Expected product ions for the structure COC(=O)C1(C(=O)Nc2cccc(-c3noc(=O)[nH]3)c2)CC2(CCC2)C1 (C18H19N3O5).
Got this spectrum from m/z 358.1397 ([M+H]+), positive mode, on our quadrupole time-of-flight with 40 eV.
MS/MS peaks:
77.040:263 "C6H5+"; 91.055:380 "C7H7+"; 93.071:999 "C7H9+"; 121.066:181 "C8H9O+"; 153.092:22 "C9H13O2+"
